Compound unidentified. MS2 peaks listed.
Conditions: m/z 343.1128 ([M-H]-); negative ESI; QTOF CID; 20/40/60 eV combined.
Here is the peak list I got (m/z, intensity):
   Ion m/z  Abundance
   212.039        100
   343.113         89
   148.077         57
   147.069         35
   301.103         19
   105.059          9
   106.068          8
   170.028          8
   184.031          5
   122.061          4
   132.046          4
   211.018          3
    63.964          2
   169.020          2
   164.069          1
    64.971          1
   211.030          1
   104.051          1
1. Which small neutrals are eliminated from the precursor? C2H2O (ketene) to 301.103
2. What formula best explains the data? C18H20N2O3S
3. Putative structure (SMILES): CC(=O)Nc1cc(S(=O)(=O)NC2CC2c2ccccc2)ccc1C
